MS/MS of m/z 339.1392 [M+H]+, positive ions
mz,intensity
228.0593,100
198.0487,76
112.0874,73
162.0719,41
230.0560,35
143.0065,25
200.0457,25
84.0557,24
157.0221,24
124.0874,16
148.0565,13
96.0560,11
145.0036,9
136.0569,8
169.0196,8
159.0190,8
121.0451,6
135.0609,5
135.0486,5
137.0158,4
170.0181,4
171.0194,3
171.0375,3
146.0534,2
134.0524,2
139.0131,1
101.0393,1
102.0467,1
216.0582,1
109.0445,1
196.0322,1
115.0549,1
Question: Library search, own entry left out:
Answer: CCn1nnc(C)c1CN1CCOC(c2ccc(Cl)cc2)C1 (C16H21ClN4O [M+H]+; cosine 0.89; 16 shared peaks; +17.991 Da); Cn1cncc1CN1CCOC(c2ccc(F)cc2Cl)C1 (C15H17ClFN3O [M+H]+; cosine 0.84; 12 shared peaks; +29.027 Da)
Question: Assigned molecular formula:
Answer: C16H20ClFN4O
Question: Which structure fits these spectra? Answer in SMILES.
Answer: CCn1nnc(C)c1CN1CCOC(c2ccc(F)cc2Cl)C1
Question: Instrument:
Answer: Bruker timsTOF Pro 2
Question: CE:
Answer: 40 eV
Question: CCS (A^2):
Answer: 178.3
